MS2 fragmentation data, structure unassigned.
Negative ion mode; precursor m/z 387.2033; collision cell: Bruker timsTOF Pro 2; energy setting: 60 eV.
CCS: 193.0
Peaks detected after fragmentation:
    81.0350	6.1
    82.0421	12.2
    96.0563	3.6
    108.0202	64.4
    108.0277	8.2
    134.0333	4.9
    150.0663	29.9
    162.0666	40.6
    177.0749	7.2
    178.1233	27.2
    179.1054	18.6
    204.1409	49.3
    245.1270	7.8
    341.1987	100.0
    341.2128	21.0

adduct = [M+HCOO]-
neutral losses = CH2O2 (formic acid from the adduct) to 341.1987
formula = C19H26N4O2
smiles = O=C(N1CCCC1C(=O)Nc1cn[nH]c1)C12CC3CC(CC(C3)C1)C2
